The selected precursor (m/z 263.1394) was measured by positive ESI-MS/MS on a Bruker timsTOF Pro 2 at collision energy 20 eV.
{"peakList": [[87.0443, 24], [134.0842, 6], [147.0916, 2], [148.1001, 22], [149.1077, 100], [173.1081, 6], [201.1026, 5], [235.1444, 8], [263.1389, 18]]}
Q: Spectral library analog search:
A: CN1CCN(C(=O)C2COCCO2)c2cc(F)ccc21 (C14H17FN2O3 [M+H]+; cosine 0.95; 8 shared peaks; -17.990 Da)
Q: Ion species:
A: [M+H]+
Q: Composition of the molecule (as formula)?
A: C14H18N2O3
Q: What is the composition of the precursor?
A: C14H19N2O3+
Q: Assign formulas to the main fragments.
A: 235.1444 C13H19N2O2+, 173.1081 C11H13N2+, 149.1077 C9H13N2+, 148.1001 C9H12N2+, 87.0443 C4H7O2+
Q: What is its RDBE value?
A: 7
Q: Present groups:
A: amide; aniline nitrogen; benzene ring
Q: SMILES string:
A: CN1CCN(C(=O)C2COCCO2)c2ccccc21
